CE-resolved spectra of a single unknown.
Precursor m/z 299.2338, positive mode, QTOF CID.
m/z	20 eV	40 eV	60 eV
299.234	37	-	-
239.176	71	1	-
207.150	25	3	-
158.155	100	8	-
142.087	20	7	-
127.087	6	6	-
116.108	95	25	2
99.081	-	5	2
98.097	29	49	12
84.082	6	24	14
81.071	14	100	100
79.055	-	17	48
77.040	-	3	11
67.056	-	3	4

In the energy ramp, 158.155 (C9H20NO+) starts as the base peak and 81.071 (C6H9+) ends as it.
Q: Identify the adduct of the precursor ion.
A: [M+H]+
Q: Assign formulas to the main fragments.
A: 239.176 C13H23N2O2+; 207.150 C12H19N2O+; 158.155 C9H20NO+; 142.087 C7H12NO2+; 116.108 C6H14NO+; 98.097 C6H12N+; 84.082 C5H10N+; 81.071 C6H9+
Q: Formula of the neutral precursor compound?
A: C16H30N2O3
Q: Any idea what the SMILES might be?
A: COC1CCC(NC(=O)NC2CCC(OC(C)C)CC2)C1
